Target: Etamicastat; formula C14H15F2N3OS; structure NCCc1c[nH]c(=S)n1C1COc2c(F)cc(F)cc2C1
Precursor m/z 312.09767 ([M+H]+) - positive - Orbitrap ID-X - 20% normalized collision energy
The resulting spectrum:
mz,intensity,formula
115.03250,9,C4H7N2S+
127.03256,4,C5H7N2S+
144.05911,15,C5H10N3S+
169.04619,7,C9H7F2O+
283.07144,100,C13H13F2N2OS+
312.09811,17,C14H16F2N3OS+
